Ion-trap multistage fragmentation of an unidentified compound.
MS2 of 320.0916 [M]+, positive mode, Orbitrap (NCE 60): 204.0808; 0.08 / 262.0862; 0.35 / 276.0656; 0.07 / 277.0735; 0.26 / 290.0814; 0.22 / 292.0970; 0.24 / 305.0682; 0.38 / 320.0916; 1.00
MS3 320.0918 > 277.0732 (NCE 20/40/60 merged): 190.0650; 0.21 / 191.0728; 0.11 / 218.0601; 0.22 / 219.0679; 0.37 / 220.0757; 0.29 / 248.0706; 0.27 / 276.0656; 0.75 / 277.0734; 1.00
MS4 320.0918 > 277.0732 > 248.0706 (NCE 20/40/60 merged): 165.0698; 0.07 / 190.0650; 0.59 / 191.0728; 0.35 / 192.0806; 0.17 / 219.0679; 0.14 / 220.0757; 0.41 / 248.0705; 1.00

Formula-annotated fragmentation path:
C19H14NO4+ -(C2H3O)-> C17H11NO3+ -(CHO)-> C16H10NO2+
formula	C19H14NO4+
smiles	c1c2c(cc3c1OCO3)-c1cc3cc4c(cc3c[n+]1CC2)OCO4
name	Pseudocoptisine
reported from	Thalictrum przewalskii
